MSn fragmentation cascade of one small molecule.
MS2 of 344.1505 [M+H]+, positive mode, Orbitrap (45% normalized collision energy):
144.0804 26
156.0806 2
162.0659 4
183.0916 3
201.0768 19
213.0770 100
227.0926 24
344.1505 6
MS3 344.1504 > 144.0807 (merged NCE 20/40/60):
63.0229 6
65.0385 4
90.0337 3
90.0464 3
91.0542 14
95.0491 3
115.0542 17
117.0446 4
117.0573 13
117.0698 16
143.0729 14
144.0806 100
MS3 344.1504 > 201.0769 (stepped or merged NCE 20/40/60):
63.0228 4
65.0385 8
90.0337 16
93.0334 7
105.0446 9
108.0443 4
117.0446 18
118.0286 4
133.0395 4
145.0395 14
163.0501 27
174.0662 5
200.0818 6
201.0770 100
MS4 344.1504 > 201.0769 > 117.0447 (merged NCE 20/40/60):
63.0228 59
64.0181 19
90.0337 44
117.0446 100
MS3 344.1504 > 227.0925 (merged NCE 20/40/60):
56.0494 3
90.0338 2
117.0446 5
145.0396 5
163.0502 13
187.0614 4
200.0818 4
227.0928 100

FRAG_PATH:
C20H18N5O+ -(C10H8N4O)-> C10H10N+
C20H18N5O+ -(C10H9N)-> C10H9N4O+
C20H18N5O+ -(C8H7N)-> C12H11N4O+
Q: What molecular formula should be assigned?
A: C20H17N5O
Q: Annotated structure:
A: c1coc(-c2ccnc3nc(CCCc4c[nH]c5ccccc45)nn23)c1
